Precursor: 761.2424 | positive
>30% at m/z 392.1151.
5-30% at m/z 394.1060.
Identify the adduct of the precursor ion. [2M+Na]+
Formula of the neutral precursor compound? C18H19N5O2S
What's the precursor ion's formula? C36H38N10NaO4S2+
Fragment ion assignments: 392.1151 C18H19N5NaO2S+
Which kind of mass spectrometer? Bruker timsTOF Pro 2
Collision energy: 60 eV
CCS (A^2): 280.6
